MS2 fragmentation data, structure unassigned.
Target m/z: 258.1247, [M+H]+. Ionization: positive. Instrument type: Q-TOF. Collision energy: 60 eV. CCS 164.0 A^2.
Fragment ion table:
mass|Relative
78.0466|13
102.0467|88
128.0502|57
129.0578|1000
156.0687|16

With [M+H]+ as the ion type, we get M = 258.1247 - 1.0073 = 257.1174.
Against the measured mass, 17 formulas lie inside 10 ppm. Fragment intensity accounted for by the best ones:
C14H15N3O2 +3.9 ppm, 100%
C9H16ClN7 +7.2 ppm, 10%
C7H12FN9O +9.9 ppm, 100%
Candidate C14H15N3O2 preferred (+3.9 ppm, RDBE 9); candidates such as C7H12FN9O achieve the same coverage only with more heteroatom kinds.
How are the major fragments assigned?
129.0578 C9H7N+, loss of C5H9N2O2
128.0502 C9H6N+, loss of C5H10N2O2
These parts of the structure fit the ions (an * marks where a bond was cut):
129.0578 *c1ccnc2ccccc12
128.0502 *c1ccnc2ccccc12
All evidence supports C14H15N3O2 with the connectivity CCNC(=O)CNC(=O)c1ccnc2ccccc12.
